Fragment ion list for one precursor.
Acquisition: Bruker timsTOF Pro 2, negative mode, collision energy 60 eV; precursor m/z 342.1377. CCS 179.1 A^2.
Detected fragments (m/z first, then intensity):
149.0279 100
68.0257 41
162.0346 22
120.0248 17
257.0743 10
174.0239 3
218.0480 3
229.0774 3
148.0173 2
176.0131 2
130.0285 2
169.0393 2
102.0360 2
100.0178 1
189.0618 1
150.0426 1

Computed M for [M-H]-: 342.1377 + 1.0073 = 343.1450
Accurate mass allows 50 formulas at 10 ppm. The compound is C17H18FN5O2 (+1.5 ppm, 11 rings plus double bonds).
Assigned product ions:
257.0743 C14H10FN2O2-, loss of C3H7N3
120.0248 C7H3FN-, loss of C10H14N4O2
68.0257 C2H2N3-, loss of C15H15FN2O2
Substructures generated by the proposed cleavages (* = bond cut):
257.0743 *CC1CCCN1C(=O)c1cc2c(O*)ccc(F)c2[nH]1
68.0257 *n1ccnn1
Identified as COc1ccc(F)c2[nH]c(C(=O)N3CCCC3Cn3ccnn3)cc12 (molecular formula C17H18FN5O2).
